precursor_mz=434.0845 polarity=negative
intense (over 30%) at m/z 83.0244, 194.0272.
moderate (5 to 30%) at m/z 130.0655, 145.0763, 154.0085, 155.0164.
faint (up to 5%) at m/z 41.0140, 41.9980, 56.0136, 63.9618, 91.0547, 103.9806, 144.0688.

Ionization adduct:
[M-H]-
Monoisotopic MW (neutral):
435.0923
Candidate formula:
C19H21N3O5S2
Identify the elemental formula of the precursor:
C19H20N3O5S2-
Major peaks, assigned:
155.0164 C7H7O2S-, 103.9806 C2H2NO2S-, 83.0244 C3H3N2O-, 63.9618 O2S-
Name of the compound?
4-METHYL-N-(2-{3-[(4-METHYLBENZENESULFONYL)METHYL]-1,2,4-OXADIAZOL-5-YL}ETHYL)BENZENE-1-SULFONAMIDE
Any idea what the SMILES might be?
Cc1ccc(S(=O)(=O)Cc2noc(CCNS(=O)(=O)c3ccc(C)cc3)n2)cc1
Which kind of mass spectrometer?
Orbitrap ID-X
Which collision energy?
NCE 60%
